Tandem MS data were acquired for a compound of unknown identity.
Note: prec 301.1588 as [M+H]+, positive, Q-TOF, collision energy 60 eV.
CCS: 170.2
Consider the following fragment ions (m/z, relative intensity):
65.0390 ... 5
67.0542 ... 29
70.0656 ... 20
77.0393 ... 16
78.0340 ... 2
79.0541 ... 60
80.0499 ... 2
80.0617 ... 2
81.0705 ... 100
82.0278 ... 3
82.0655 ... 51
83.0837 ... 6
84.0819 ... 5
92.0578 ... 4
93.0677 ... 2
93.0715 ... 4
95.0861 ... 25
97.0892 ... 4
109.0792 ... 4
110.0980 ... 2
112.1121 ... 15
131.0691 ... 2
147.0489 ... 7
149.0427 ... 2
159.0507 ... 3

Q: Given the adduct [M+H]+, what is the neutral mass? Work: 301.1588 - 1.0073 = 300.1515 Da.
10 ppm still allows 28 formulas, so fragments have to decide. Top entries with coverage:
C12H18F2N6O +1.7 ppm, 96%
C14H24N2O3S +2.5 ppm, 96%
C15H17FN6 +5.5 ppm, 92%
C12H21FN6S -5.7 ppm, 95%
C14H21FN2O4 +10.0 ppm, 93%
Explained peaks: C14H24N2O3S ties C12H18F2N6O. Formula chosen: C14H24N2O3S (+2.5 ppm, RDBE 4).
Taking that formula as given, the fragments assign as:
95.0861 C7H11+, loss of C7H14N2O3S
82.0655 C5H8N+, loss of C9H17NO3S
81.0705 C6H9+, loss of C8H16N2O3S
79.0541 C6H7+, loss of C8H18N2O3S
77.0393 C6H5+, loss of C8H20N2O3S
70.0656 C4H8N+, loss of C10H17NO3S
67.0542 C5H7+, loss of C9H18N2O3S
Structural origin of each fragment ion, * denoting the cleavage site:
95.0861 *CC1(C2CC2)CC1
81.0705 *C1(C2CC2)CC1
79.0541 *C1(C2CC2)CC1
70.0656 *NCC1(*)CC1
The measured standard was 3-({[1,1'-bi(cyclopropane)]-1-yl}methyl)-1-[(1,1-dioxo-1lambda6-thian-4-yl)methyl]urea (C14H24N2O3S), SMILES O=C(NCC1CCS(=O)(=O)CC1)NCC1(C2CC2)CC1.
